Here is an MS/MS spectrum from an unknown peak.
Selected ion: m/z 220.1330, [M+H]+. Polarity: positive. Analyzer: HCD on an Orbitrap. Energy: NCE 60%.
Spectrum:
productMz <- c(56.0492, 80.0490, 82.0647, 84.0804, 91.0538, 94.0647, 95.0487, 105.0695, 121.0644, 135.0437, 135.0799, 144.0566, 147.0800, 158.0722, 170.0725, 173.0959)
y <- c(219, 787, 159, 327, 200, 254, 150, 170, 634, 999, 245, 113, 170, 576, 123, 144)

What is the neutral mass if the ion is [M+H]+? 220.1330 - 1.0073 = 219.1257 Da.
Mass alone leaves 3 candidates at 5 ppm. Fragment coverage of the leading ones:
C13H17NO2 -0.9 ppm, 98%
C8H18ClN5 +3.0 ppm, 13%
C6H17N7S -4.1 ppm, 33%
Peak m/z 135.0437 is consistent with C8H7O2+, a subformula of C13H17NO2 but not of C6H17N7S.
Chosen: C13H17NO2. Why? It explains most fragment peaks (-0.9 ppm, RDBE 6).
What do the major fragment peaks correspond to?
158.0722 C11H10O+, loss of C2H8NO
135.0437 C8H7O2+, loss of C5H11N; methylenedioxybenzyl or methoxybenzoyl
121.0644 C8H9O+, loss of C5H9NO
84.0804 C5H10N+, loss of C8H8O2; tetrahydropyridinium (piperidine type)
80.0490 C5H6N+, loss of C8H12O2
Putative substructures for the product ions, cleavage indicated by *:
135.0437 *C(=O)c1ccc(OC)cc1
84.0804 *C1CCNCC1
Result: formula C13H17NO2, SMILES COc1ccc(C(=O)C2CCNCC2)cc1
